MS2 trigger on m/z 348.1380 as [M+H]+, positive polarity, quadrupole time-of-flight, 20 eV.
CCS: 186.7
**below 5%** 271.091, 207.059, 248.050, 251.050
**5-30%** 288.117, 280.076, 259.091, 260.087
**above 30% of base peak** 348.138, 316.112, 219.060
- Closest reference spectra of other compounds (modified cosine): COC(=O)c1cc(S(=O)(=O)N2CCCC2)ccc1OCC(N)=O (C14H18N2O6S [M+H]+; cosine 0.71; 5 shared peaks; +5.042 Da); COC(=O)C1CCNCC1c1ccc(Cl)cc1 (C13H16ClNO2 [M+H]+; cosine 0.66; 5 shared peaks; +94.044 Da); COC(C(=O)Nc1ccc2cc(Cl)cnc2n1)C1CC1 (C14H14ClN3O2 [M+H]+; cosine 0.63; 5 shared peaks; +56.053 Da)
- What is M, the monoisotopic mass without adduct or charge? 347.1304
- What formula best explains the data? C17H21N3O3S
- Write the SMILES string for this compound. COCc1nc(OC)c2c(C)c(C(=O)N3CCC34CCC4)sc2n1
